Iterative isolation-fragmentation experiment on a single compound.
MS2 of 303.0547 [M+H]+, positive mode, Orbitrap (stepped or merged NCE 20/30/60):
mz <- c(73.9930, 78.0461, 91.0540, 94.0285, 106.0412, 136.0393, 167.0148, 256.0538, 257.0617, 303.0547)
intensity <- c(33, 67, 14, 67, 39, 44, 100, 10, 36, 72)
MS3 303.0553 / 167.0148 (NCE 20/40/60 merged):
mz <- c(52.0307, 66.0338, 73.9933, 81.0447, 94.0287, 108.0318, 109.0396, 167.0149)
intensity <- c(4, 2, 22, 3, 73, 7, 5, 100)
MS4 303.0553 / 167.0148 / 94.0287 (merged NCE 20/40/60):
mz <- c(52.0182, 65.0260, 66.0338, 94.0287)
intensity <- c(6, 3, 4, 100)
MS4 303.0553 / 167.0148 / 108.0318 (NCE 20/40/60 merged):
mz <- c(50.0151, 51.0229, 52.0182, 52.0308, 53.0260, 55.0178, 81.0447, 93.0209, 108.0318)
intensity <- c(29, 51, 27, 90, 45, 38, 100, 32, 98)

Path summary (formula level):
C13H11N4O3S+, minus C7H6NO2 gives C6H5N3OS+, minus CHN2S gives C5H4NO+
C13H11N4O3S+, minus C7H6NO2 gives C6H5N3OS+, minus CHNS gives C5H4N2O+
Question: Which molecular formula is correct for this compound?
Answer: C13H10N4O3S
Question: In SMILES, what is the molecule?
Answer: O=[N+]([O-])c1ccc(CSc2n[nH]c(-c3ccco3)n2)cc1
